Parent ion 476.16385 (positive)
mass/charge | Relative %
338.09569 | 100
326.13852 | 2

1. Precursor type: [M+H]+
2. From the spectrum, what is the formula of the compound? C26H25N3O4S
3. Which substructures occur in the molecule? amide, ketone, methoxy, benzene ring, thiazole
4. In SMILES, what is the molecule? COc1ccc(C2C(C(=O)Nc3nc4ccccc4s3)=C(C)NC3=C2C(=O)CCC3)c(OC)c1
5. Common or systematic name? N-(1,3-BENZOTHIAZOL-2-YL)-4-(2,4-DIMETHOXYPHENYL)-2-METHYL-5-OXO-1,4,5,6,7,8-HEXAHYDROQUINOLINE-3-CARBOXAMIDE
6. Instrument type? Orbitrap ID-X
7. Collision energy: NCE 15
